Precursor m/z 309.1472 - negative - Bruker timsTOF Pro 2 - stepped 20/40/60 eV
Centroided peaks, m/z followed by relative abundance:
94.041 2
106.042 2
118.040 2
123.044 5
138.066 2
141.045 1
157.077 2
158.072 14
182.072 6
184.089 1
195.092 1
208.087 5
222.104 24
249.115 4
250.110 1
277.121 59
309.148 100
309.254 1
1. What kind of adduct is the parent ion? [M-H]-
2. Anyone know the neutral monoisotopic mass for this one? 310.1542
3. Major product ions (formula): 277.121 C15H13N6-, 222.104 C14H12N3-, 208.087 C13H10N3-, 182.072 C11H8N3-, 158.072 C9H8N3-
4. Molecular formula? C16H18N6O
5. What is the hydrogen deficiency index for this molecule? 11
6. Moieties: methoxy, aniline nitrogen, nitrile, pyridine, pyrrolidine
7. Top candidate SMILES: COC1CN(c2nc3c(cc2C#N)CCC3)CC1c1c[nH]nn1
8. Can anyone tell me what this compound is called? 2-[(3S,4S)-3-methoxy-4-(1H-1,2,3-triazol-4-yl)pyrrolidin-1-yl]-5H,6H,7H-cyclopenta[b]pyridine-3-carbonitrile
